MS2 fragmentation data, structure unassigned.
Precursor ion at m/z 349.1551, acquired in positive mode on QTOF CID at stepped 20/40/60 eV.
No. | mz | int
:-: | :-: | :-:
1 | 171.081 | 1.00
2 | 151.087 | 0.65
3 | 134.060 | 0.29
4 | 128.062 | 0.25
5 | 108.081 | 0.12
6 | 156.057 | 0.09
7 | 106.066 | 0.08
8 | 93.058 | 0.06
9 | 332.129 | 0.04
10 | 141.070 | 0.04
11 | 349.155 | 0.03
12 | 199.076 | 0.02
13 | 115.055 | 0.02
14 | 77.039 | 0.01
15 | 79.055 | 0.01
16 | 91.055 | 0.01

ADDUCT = [M+H]+
NEUTRAL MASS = 348.1474
FORMULA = C21H20N2O3
SMILES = COc1ccc2cccc(CC(=O)Nc3ccc(C(N)=O)c(C)c3)c2c1
